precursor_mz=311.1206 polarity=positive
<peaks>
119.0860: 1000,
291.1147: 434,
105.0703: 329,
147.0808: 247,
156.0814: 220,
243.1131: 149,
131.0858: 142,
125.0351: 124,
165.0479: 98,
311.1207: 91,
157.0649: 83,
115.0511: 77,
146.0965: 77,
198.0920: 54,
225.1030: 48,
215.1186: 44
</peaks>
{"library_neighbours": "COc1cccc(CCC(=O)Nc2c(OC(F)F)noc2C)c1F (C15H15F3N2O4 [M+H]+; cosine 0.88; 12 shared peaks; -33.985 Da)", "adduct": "[M+H]+", "candidate_formulas": "C16H20FO3P (-0.3 ppm), C15H16F2N2O3 (+1.4 ppm), C11H20F5O2P (+3.9 ppm), C8H19FN8S2 (-8.0 ppm); 44 CHNOPSFCl formulas within 10 ppm", "formula": "C15H16F2N2O3", "precursor_ion": "C15H17F2N2O3+", "smiles": "Cc1cccc(CCC(=O)Nc2c(OC(F)F)noc2C)c1", "instrument": "Bruker timsTOF Pro 2", "collision_energy": "20 eV", "ccs": "166.3"}
